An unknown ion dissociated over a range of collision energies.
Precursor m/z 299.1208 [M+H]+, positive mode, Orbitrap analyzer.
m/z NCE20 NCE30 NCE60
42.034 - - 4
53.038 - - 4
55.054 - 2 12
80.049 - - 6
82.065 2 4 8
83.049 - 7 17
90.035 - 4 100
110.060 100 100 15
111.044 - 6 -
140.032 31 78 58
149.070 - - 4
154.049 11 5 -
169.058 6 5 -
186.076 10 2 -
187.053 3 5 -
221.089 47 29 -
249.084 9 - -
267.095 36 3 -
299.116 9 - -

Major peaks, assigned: 267.095 C10H14F3N2O3+; 221.089 C9H12F3N2O+; 186.076 C8H12NO4+; 154.049 C7H8NO3+; 140.032 C4H5F3NO+; 110.060 C6H8NO+; 83.049 C5H7O+; 55.054 C4H7+
Neutral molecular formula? C11H17F3N2O4
Any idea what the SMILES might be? C1CN(C(=O)N(C)CC(F)(F)F)CCC1(OC)C(=O)O
